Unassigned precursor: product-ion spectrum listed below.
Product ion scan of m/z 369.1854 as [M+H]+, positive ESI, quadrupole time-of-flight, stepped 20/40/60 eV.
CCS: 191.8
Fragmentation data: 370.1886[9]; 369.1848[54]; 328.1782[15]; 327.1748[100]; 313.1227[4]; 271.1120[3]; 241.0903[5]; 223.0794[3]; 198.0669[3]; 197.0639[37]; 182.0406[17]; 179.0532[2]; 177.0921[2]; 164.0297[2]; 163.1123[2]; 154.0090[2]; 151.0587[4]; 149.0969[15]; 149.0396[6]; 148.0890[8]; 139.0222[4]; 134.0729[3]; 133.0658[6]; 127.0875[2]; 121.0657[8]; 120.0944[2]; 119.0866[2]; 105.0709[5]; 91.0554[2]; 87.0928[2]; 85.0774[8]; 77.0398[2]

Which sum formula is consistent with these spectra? C18H28N2O4S. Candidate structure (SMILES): c1(OCC)ccc(C(C)(C)C)cc1S(=O)(=O)N1CCN(C(C)=O)CC1. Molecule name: 1-[4-(5-tert-butyl-2-ethoxybenzenesulfonyl)piperazin-1-yl]ethan-1-one.
